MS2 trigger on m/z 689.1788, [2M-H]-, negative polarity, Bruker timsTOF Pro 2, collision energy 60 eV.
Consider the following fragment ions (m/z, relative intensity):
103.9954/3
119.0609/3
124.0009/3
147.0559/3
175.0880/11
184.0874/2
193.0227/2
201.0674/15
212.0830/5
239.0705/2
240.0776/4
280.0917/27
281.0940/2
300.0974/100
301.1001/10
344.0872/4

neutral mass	345.0936
formula	C14H14F3N3O4
fragments	212.0830 C12H10N3O-, 201.0674 C11H9N2O2-, 175.0880 C10H11N2O-
rdbe	8
groups	carboxylic acid; amide; pyridine; pyrrolidine; trifluoromethyl
smiles	FC(F)(F)CNC(=O)C1CCCN1C(=O)c1ccc(C(=O)O)cn1
